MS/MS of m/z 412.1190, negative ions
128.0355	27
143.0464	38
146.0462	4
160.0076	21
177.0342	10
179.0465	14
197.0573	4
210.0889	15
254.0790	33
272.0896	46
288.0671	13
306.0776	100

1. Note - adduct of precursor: [M-H]-
2. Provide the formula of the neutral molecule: C17H23N3O7S
3. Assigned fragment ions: 306.0776 C10H16N3O6S-, 272.0896 C10H14N3O6-, 254.0790 C10H12N3O5-, 210.0889 C9H12N3O3-, 179.0465 C8H7N2O3-, 160.0076 C5H6NO3S-, 143.0464 C5H7N2O3-, 128.0355 C5H6NO3-
4. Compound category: Organic acids and derivatives > Carboxylic acids and derivatives
5. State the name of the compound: S-(4-Hydroxybenzyl)glutathione
6. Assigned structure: NC(CCC(=O)NC(CSCc1ccc(O)cc1)C(=O)NCC(=O)O)C(=O)O
7. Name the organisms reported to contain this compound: Gastrodia elata
8. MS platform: Orbitrap ID-X
9. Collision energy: NCE 30%
